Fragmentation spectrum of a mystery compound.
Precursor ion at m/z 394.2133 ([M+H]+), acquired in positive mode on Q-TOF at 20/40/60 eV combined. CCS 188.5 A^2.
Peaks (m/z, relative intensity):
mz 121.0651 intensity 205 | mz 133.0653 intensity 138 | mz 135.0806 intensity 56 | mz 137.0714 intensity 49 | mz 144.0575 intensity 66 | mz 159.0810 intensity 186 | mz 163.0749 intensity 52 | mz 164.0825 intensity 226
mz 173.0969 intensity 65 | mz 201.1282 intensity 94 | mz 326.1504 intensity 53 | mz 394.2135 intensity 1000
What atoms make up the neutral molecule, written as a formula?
C23H27N3O3
Canonical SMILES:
c1(OC)ccc(C2(C(=O)N3CCc4nn(C)c(=O)cc4C3)CC3(CCC3)C2)cc1
